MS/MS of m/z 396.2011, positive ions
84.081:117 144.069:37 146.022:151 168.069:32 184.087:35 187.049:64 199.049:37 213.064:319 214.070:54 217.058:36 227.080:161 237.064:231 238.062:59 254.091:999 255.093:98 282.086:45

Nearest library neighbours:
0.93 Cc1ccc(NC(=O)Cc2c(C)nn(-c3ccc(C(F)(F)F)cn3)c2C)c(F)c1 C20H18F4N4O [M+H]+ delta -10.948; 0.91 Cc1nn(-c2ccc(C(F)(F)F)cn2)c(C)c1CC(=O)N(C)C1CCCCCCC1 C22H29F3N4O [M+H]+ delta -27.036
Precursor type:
[M+H]+
What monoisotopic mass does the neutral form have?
395.1933
Formulas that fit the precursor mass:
C19H24F3N5O (+1.3 ppm), C20H29NO7 (-1.5 ppm), C24H29NO2S (+4.9 ppm), C19H29F4NOS (+8.2 ppm); 63 CHNOPSFCl formulas within 10 ppm
Formula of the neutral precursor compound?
C19H24F3N5O
Elemental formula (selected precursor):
C19H25F3N5O+
Major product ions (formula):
254.091 C12H11F3N3+, 237.064 C12H8F3N2+, 146.022 C6H3F3N+
Functional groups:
amide, secondary amine, pyridine, piperidine, pyrazole, trifluoromethyl
Which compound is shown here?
2-{3,5-dimethyl-1-[5-(trifluoromethyl)pyridin-2-yl]-1H-pyrazol-4-yl}-N-methyl-N-(piperidin-4-yl)acetamide
Q: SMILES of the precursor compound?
Cc1nn(-c2ccc(C(F)(F)F)cn2)c(C)c1CC(=O)N(C)C1CCNCC1
MS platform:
Bruker timsTOF Pro 2
Which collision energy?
60 eV
Collision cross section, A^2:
201.1
